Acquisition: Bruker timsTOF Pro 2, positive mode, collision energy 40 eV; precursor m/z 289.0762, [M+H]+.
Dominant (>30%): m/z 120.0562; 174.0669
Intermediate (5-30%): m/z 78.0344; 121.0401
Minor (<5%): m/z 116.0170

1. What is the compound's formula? C13H12N4O2S
2. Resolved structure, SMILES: Cc1csc(=O)n1CCc1nc(-c2ccccn2)no1
